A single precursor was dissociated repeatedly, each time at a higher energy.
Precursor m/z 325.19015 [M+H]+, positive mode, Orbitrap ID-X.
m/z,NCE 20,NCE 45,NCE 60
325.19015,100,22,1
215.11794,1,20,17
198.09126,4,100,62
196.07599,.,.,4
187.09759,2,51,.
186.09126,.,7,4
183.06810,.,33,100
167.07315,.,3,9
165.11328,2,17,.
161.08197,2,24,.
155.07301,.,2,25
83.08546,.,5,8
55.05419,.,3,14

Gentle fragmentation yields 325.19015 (C20H25N2O2+) as the main ion, while stronger fragmentation makes 183.06810 (C12H9NO+) the main ion.
{"fragments": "215.11794 C13H15N2O+; 198.09126 C13H12NO+; 183.06810 C12H9NO+; 155.07301 C11H9N+; 55.05419 C4H7+", "formula": "C20H24N2O2", "smiles": "c1cc(-c2ncccc2CNC(=O)CC2CCCC2)ccc1OC", "name": "2-CYCLOPENTYL-N-{[2-(4-METHOXYPHENYL)PYRIDIN-3-YL]METHYL}ACETAMIDE"}
